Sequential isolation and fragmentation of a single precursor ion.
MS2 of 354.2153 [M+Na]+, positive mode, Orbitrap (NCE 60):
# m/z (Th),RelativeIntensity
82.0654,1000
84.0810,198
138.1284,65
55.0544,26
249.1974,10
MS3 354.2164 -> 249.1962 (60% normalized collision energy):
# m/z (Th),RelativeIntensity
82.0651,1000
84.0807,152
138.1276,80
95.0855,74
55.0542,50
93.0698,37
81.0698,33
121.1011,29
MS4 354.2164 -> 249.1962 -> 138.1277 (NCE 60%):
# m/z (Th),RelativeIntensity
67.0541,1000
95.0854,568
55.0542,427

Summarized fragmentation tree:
C19H29N3NaO2+ -(C4H4NNaO)-> C15H25N2O+ -(C6H9NO)-> C9H16N+
Give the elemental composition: C19H29N3O2
Structure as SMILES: Cc1cc(C2CCCN2CC(=O)N2CCCC3CCCCC32)no1
